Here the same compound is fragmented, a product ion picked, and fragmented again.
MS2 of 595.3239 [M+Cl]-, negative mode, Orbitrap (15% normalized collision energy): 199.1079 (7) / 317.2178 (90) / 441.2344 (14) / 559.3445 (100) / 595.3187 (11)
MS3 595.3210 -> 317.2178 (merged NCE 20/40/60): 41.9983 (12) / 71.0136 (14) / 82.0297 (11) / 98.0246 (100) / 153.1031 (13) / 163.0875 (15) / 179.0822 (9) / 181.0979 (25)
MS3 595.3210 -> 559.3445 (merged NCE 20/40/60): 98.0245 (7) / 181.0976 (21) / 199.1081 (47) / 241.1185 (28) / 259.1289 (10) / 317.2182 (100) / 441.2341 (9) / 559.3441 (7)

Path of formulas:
C25H48ClN6O8- -(C11H19ClN2O4)-> C14H29N4O4-
C25H48ClN6O8- -(ClH)-> C25H47N6O8-
1. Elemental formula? C25H48N6O8
2. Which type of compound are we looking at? Carboxylic acid derivatives
3. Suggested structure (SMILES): CC(=O)N(O)CCCCCNC(=O)CCC(=O)N(O)CCCCCNC(=O)CCC(=O)N(O)CCCCCN
4. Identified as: deferoxamine
